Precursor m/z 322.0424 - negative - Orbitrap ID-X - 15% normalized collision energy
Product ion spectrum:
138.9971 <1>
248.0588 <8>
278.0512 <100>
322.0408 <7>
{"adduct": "[M-H]-", "formula": "C14H14ClN3O2S", "fragments": "278.0512 C13H13ClN3S-", "neutral_losses": "CO2 (carbon dioxide) to 278.0512", "class": "Organosulfur compounds > Thioethers > Aryl thioethers", "smiles": "Cc1cccc(Nc2cc(Cl)nc(SCC(=O)O)n2)c1C", "name": "Pirinixic acid"}
